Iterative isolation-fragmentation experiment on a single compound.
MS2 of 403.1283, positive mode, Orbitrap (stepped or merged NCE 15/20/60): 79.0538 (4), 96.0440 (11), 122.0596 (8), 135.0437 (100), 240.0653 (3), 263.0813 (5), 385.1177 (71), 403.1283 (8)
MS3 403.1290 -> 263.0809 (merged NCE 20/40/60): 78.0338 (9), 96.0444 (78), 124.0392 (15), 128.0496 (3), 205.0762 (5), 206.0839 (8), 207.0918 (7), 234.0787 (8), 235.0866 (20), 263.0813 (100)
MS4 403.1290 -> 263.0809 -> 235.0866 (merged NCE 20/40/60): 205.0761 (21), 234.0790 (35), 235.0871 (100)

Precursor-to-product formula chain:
C23H19N2O5+ -(C7H8O3)-> C16H11N2O2+ -(CO)-> C15H11N2O+
What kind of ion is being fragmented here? [M+H]+
Which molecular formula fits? C23H18N2O5
Structure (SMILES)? O=C(CC1(O)C(=O)N(Cc2ccc3c(c2)OCO3)c2ccccc21)c1ccccn1
